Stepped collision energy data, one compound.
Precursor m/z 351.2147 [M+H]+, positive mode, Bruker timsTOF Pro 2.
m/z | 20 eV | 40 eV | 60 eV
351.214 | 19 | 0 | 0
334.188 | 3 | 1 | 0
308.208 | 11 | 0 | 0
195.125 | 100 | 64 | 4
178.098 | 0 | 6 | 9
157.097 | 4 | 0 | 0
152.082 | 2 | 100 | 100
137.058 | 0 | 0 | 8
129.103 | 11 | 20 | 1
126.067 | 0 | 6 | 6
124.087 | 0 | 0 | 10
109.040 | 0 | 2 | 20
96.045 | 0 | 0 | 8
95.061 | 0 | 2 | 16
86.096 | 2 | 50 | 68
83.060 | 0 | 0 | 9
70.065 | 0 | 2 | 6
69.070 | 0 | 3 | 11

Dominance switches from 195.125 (C9H15N4O+) to 152.082 (C7H10N3O+) across the collision energy range.
Fragments: 308.208 C15H26N5O2+; 195.125 C9H15N4O+; 152.082 C7H10N3O+; 129.103 C6H13N2O+; 124.087 C6H10N3+; 109.040 C5H5N2O+; 95.061 C5H7N2+; 86.096 C5H12N+
Formula: C16H26N6O3
Smiles: CC(C)(C)C(NC(N)=O)C(=O)N1CCN(c2nccc(OC)n2)CC1
